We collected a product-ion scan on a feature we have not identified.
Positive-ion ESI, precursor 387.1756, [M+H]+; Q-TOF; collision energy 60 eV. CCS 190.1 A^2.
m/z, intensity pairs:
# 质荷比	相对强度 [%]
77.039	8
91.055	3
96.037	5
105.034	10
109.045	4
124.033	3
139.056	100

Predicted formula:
C18H27FN2O4S
Any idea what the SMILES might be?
C1CC(NS(=O)(=O)CC2CCCO2)CCN1Cc1ccc(OC)c(F)c1
